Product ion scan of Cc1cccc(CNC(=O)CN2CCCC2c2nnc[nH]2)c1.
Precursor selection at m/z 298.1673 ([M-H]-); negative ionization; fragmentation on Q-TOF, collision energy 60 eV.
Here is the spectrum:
|mass/charge|RA|
|:-:|:-:|
|81.032|30|
|82.041|16|
|93.019|11|
|94.040|100|
|106.028|25|
|106.041|44|
|107.047|28|
Collision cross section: 181.9
